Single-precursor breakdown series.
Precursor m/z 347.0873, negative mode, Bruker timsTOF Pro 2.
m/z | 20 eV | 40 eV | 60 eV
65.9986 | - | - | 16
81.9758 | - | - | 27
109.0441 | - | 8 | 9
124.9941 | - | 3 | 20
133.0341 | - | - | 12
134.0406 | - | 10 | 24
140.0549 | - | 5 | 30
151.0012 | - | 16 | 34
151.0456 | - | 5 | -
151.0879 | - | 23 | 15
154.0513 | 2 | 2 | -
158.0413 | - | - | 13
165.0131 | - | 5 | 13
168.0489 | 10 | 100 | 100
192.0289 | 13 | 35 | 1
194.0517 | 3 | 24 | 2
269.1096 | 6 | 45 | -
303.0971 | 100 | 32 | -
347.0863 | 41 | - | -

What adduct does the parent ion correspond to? [M-H]-
Identify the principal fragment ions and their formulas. 303.0971 C16H16FN2OS-; 194.0517 C9H10N2OS-; 192.0289 C10H7FNS-; 165.0131 C7H5N2OS-; 124.9941 C5H3NOS-; 81.9758 C3NS-; 65.9986 C3NO-
Which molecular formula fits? C17H17FN2O3S
SMILES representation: O=C(O)C1CCCCN1C(=O)c1cnc(Cc2ccc(F)cc2)s1
